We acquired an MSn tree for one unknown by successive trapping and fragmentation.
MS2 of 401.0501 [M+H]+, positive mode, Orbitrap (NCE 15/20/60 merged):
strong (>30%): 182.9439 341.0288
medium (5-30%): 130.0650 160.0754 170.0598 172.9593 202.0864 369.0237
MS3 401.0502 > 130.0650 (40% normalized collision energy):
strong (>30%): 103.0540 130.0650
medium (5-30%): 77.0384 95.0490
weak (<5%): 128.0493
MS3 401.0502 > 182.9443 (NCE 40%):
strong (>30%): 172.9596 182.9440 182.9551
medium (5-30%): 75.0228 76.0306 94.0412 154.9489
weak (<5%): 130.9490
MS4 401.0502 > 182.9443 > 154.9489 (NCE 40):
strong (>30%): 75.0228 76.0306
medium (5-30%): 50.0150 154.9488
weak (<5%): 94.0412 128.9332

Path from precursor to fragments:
C19H18BrN2O3+ -(C10H10BrNO3)-> C9H8N+
C19H18BrN2O3+ -(C12H14N2O2)-> C7H4BrO+ -(CO)-> C6H4Br+
{"formula": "C19H17BrN2O3", "smiles": "COC(=O)C(Cc1c[nH]c2ccccc12)NC(=O)c1ccc(Br)cc1"}
